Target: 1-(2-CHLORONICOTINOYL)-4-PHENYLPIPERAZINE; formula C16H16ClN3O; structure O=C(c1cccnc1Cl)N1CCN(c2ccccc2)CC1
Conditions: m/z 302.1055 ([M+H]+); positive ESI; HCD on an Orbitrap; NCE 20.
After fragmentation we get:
302.106 (Intensität 100) = C16H17ClN3O+
139.990 (Intensität 37) = C6H3ClNO+
259.063 (Intensität 27) = C14H12ClN2O+
209.048 (Intensität 11) = C10H10ClN2O+
161.107 (Intensität 5) = C10H13N2+
183.032 (Intensität 4) = C8H8ClN2O+
266.129 (Intensität 3) = C16H16N3O+
